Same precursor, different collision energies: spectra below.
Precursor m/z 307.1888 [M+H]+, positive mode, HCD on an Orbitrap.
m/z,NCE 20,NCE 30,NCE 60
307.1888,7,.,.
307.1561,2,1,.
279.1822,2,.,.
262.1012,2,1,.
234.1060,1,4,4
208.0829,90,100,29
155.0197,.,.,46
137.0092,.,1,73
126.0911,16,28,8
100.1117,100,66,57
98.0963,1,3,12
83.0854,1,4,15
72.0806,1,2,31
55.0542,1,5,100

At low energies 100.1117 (C6H14N+) dominates the spectrum; 55.0542 (C4H7+) does so at high energies.
{"fragments": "208.0829 C8H10N5O2+; 137.0092 C4HN4O2+; 126.0911 C7H12NO+; 100.1117 C6H14N+; 98.0963 C6H12N+; 83.0854 C6H11+; 72.0806 C4H10N+; 55.0542 C4H7+", "formula": "C14H22N6O2", "smiles": "O=C(Nc1n[nH]nc1C(=O)N1CCCC1)N1CCCCCC1"}
